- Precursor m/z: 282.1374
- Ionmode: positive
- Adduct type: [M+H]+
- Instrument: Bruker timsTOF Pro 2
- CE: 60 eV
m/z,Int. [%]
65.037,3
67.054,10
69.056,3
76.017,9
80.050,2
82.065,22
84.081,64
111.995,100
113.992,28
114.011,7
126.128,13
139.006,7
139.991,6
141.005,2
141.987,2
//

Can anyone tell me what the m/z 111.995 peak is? C5H3ClN+. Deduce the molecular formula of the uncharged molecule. C14H20ClN3O. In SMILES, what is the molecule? CC(C)N1CCC(NC(=O)c2cc(Cl)ccn2)CC1.
